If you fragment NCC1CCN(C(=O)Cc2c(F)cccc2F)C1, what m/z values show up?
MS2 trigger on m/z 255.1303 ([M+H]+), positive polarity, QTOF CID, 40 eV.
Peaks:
tall (>30%): 84.081 [C5H10N+]; 127.036 [C7H5F2+] | medium (5-30%): 101.108 [C5H13N2+] | short (<5%): 101.020; 107.030 [C7H4F+]
CCS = 153.2
